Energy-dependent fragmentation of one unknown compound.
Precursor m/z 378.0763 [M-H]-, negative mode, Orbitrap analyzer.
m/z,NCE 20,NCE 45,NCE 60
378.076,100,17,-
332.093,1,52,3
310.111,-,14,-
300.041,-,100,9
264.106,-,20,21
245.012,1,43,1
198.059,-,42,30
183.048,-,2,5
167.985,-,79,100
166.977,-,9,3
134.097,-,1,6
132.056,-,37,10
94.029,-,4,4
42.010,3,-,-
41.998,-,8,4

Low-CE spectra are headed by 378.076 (C19H13ClN5O2-); high-CE spectra are headed by 167.985 (C7H3ClNO2-).
{"formula": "C19H14ClN5O2", "name": "N-[3-chloro-4-(pyridin-4-yloxy)phenyl]-3-methyl-2H-pyrazolo[3,4-b]pyridine-5-carboxamide", "smiles": "Cc1[nH]nc2ncc(C(=O)Nc3ccc(Oc4ccncc4)c(Cl)c3)cc12"}
